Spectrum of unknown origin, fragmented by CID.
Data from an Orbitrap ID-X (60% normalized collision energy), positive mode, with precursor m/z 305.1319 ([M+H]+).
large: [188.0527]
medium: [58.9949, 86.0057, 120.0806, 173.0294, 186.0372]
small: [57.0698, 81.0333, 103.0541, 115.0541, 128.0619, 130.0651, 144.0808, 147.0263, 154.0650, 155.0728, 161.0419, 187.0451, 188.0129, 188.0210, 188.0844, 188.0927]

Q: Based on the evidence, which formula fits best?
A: C16H20N2O2S
Q: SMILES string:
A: C(C)(C)(C)OC(=O)NC(Cc1ccccc1)c1nccs1
